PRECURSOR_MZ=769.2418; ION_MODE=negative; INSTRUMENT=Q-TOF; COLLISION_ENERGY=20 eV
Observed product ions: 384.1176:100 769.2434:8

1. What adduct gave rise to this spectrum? [2M-H]-
2. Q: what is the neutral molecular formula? C17H18F3N3O4
3. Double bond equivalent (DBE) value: 9
